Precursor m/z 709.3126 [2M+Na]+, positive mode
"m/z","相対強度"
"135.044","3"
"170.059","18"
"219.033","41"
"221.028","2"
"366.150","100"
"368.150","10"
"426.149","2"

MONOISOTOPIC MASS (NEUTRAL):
343.1606
Which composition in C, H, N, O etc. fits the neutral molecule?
C20H25NO2S
Fragmentation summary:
366.150 C20H25NNaO2S+; 219.033 C9H10NNaO2S+; 170.059 C9H9NNaO+
Substructure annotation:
amide, benzene ring
State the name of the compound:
3-[(4-tert-butylphenyl)methanesulfinyl]-N-phenylpropanamide
Structure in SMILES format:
CC(C)(C)c1ccc(CS(=O)CCC(=O)Nc2ccccc2)cc1
Instrument:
Bruker timsTOF Pro 2
CE:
20/40/60 eV combined
Collision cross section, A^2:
267.0
